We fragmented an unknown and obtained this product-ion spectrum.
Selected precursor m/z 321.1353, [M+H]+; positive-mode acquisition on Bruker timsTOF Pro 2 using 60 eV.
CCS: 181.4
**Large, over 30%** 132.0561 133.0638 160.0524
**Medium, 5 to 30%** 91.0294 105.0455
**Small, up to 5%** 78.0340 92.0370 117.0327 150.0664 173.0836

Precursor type [M+H]+; M(neutral) = 321.1353 - 1.0073 = 320.1280 Da.
Candidates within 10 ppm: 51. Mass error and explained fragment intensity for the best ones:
C11H16N10S 0.0 ppm, 100%
C15H17FN4O3 -1.4 ppm, 100%
C18H16N4O2 +2.2 ppm, 100%
C16H21N2O3P -3.0 ppm, 100%
C13H17ClN8 +4.9 ppm, 100%
Coverage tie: C18H16N4O2 and C11H16N10S. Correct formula C18H16N4O2, mass error +2.2 ppm, RDBE 13.
Assigned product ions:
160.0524 C8H6N3O+, loss of C10H11NO
133.0638 C9H9O+, loss of C9H8N4O
132.0561 C7H6N3+, loss of C11H11NO2
Proposed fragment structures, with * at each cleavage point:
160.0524 *C(=O)c1cnc2c(c1)ncn2C
133.0638 *c1ccc(OCC#C)cc1
132.0561 *c1cnc2c(c1)ncn2C
Name: N,3-dimethyl-N-[4-(prop-2-yn-1-yloxy)phenyl]-3H-imidazo[4,5-b]pyridine-6-carboxamide; Formula: C18H16N4O2; SMILES: C#CCOc1ccc(N(C)C(=O)c2cnc3c(c2)ncn3C)cc1
